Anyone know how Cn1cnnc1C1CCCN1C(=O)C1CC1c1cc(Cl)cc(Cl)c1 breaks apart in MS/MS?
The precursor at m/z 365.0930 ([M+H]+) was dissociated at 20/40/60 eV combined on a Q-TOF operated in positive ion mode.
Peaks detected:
| m/z | rel. int. | ion |
|---|---|---|
| 70.0654 | 93 | C4H8N+ |
| 84.0559 | 100 | C3H6N3+ |
| 115.0549 | 27 | C9H7+ |
| 149.0160 | 20 | C9H6Cl+ |
| 150.0237 | 29 | C9H7Cl+ |
| 153.1141 | 31 | C7H13N4+ |
| 178.0184 | 40 |  |
| 184.9925 | 11 | C9H7Cl2+ |
| 212.9868 | 14 | C10H7Cl2O+ |
| 282.0444 | 13 | C14H14Cl2NO+ |
| 296.0352 | 9 |  |
| 365.0935 | 93 | C17H19Cl2N4O+ |
